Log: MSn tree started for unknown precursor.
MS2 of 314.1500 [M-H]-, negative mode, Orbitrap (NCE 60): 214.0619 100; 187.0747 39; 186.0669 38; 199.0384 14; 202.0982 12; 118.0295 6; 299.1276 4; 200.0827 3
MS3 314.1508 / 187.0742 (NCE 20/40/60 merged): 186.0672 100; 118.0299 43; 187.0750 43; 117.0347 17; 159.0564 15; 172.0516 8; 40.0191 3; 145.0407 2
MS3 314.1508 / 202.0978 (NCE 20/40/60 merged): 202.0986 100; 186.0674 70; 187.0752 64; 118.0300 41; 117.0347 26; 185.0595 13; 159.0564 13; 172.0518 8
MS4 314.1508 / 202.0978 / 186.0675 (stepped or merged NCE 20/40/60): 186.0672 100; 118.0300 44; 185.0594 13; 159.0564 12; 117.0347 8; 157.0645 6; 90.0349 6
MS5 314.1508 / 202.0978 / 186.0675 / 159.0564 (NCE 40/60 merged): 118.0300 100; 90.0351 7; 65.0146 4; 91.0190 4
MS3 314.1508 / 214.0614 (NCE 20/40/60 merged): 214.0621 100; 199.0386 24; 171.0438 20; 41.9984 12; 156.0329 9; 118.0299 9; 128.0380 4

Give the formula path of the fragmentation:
C17H20N3O3-, minus C7H11O2 gives C10H9N3O-
C17H20N3O3-, minus C6H8O2 gives C11H12N3O-, minus CH4 gives C10H8N3O-, minus CHN gives C9H7N2O-
C17H20N3O3-, minus C6H12O gives C11H8N3O2-
formula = C17H21N3O3
smiles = COc1cccc(-c2cc(NC(=O)C3CCOCC3)n(C)n2)c1
